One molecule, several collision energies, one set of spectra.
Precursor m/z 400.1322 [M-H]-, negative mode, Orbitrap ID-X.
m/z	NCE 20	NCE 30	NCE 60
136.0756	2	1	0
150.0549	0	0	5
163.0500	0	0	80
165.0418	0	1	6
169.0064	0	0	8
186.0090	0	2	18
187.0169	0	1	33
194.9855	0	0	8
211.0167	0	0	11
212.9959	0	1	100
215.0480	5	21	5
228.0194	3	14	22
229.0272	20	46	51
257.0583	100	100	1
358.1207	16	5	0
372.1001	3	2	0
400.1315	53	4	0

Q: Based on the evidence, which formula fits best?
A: C20H23N3O4S
Q: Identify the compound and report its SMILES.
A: CCOc1ccc(NC(C)=O)cc1S(=O)(=O)NCCc1c[nH]c2ccccc12
